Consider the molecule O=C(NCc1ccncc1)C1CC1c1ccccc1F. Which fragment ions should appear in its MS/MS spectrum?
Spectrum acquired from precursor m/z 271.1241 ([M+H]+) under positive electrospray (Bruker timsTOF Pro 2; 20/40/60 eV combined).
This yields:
271.125/999 [C16H16FN2O+]  93.057/277 [C6H7N+]  145.046/253 [C10H6F+]
135.061/180 [C9H8F+]  115.055/177 [C9H7+]  80.050/154 [C5H6N+]
109.045/122 [C7H6F+]  133.045/103 [C9H6F+]  107.061/85 [C6H7N2+]
163.056/71 [C10H8FO+]  125.039/66 [C10H5+]  92.050/55 [C6H6N+]
200.087/42  109.076/26 [C6H9N2+]
CCS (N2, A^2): 167.9
